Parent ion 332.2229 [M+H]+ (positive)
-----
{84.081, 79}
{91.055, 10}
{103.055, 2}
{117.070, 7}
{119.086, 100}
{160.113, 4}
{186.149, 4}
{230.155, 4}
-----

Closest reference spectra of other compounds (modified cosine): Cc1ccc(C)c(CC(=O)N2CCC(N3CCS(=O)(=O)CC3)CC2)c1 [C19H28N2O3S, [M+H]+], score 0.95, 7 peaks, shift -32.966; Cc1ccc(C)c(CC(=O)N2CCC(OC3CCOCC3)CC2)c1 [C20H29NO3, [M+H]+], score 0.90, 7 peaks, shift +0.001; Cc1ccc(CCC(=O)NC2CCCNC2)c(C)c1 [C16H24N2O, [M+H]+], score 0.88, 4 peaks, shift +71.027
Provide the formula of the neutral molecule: C20H29NO3
Give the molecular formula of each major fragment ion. 160.113 C11H14N+, 119.086 C9H11+, 117.070 C9H9+, 91.055 C7H7+, 84.081 C5H10N+
List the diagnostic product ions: 91.055 = benzyl/tropylium; 84.081 = tetrahydropyridinium (piperidine type)
Rings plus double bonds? 7
Top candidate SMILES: CCc1ccccc1CC(=O)N1CCC(OCC2CCOC2)CC1
Common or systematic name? 2-(2-ethylphenyl)-1-{4-[(oxolan-3-yl)methoxy]piperidin-1-yl}ethan-1-one
Which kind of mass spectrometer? Bruker timsTOF Pro 2
Energy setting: 40 eV
CCS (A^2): 183.0
